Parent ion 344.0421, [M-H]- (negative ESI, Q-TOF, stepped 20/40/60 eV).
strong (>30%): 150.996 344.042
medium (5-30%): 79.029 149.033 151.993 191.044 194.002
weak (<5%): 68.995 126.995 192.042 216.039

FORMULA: C14H11ClF3N3O2
SMILES: Cn1nc(C(F)(F)F)cc1C(=O)NC1COc2c(Cl)cccc21
NAME: N-(7-chloro-2,3-dihydro-1-benzofuran-3-yl)-1-methyl-3-(trifluoromethyl)-1H-pyrazole-5-carboxamide
